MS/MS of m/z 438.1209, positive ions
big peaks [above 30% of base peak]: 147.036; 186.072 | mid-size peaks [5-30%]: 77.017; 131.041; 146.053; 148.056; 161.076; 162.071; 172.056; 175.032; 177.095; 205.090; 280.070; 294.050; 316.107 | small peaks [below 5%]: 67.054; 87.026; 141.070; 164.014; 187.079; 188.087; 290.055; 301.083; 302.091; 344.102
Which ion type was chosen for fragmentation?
[M+H]+
Q: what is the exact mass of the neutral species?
437.1133
Candidate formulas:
C14H30ClFN3O3PS2 (-0.6 ppm), C19H18F3N5O2S (+0.7 ppm), C20H20FNO9 (+3.2 ppm), C12H22ClF6N3O5 (-3.6 ppm); 118 CHNOPSFCl formulas within 5 ppm
What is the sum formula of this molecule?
C19H18F3N5O2S
Precursor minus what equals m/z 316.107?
C2H6N2O2S
State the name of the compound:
Elenbecestat
Proposed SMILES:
CC1OCC2(c3cc(NC(=O)c4cnc(C(F)F)cn4)ccc3F)N=C(N)SCC12
Instrument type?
Orbitrap ID-X
Collision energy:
60% (normalized)
